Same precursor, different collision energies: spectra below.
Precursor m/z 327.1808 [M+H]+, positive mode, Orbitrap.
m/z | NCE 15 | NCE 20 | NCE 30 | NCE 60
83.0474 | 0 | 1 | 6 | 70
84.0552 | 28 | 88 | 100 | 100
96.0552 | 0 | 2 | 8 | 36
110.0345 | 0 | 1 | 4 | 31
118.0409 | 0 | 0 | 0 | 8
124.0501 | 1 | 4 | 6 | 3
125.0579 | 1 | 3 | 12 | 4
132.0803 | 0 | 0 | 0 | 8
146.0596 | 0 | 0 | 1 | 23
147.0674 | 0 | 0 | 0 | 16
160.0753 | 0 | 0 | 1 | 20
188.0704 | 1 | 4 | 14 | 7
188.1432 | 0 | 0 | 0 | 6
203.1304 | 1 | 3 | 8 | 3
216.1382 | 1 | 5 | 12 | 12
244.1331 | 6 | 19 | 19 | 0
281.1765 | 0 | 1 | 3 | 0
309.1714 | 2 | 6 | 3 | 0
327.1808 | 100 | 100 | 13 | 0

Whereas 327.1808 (C18H23N4O2+) is the most intense fragment under gentle conditions, 84.0552 (C3H6N3+) prevails under harsh ones.
FRAGMENTS	244.1331 C15H18NO2+, 216.1382 C14H18NO+, 188.0704 C11H10NO2+, 160.0753 C10H10NO+, 146.0596 C9H8NO+, 125.0579 C5H7N3O+, 110.0345 C4H4N3O+, 96.0552 C4H6N3+
FORMULA	C18H22N4O2
SMILES	CC(C)CCn1ccc2c(OCC(=O)Nc3ncc[nH]3)cccc21
NAME	N-(1H-imidazol-2-yl)-2-{[1-(3-methylbutyl)-1H-indol-4-yl]oxy}acetamide
